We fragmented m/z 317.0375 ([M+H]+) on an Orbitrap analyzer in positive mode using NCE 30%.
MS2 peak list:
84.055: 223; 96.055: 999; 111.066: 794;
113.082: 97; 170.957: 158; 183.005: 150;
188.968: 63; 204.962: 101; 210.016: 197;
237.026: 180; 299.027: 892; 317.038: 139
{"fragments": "299.027 C10H11N4O3S2+, 111.066 C4H7N4+, 96.055 C4H6N3+", "formula": "C10H12N4O4S2", "groups": "carboxylic acid, sulfonamide, thiophene", "smiles": "Cc1csc(C(=O)O)c1S(=O)(=O)NCc1nncn1C"}
